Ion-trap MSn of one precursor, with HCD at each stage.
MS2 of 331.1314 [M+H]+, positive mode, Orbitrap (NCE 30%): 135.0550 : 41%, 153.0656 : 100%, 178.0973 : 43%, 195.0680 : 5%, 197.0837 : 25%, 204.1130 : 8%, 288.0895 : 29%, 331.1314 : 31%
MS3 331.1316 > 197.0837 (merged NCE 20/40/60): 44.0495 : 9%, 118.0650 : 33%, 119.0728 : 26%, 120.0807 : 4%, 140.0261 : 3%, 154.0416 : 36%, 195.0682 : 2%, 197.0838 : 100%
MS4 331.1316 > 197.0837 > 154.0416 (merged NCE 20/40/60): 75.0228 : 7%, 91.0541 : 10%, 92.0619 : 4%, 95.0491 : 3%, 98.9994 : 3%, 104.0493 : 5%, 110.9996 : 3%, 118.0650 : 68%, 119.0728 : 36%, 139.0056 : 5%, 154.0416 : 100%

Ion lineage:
C17H20ClN4O+ -(C7H6N2O)-> C10H14ClN2+ -(C2H5N)-> C8H9ClN+
- Anyone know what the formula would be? C17H19ClN4O
- Record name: 1-(4-CHLOROPHENYL)-4-(3-CYCLOPROPYL-1H-PYRAZOLE-5-CARBONYL)PIPERAZINE
- Which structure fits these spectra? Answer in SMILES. O=C(c1cc(C2CC2)[nH]n1)N1CCN(c2ccc(Cl)cc2)CC1
